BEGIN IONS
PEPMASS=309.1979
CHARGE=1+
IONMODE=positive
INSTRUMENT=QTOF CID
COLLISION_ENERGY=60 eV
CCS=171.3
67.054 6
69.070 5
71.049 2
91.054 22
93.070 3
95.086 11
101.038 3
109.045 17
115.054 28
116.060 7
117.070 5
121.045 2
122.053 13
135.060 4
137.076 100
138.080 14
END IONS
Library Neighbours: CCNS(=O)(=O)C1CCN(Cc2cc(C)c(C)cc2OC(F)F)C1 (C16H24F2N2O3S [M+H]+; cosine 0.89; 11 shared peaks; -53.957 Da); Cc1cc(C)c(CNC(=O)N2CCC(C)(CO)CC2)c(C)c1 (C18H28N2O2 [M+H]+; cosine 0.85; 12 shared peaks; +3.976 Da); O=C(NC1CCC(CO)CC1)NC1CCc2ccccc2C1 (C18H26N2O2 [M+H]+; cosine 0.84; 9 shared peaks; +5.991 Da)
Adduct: [M+H]+
Neutral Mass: 308.1900
Formula: C17H25FN2O2
Precursor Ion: C17H26FN2O2+
Fragments: 137.076 C9H10F+; 115.054 C9H7+; 91.054 C7H7+
Diagnostic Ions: 109.045 = fluorobenzyl, 91.054 = benzyl/tropylium
Smiles: Cc1cc(CNC(=O)NC(C)C2CCOCC2)cc(C)c1F
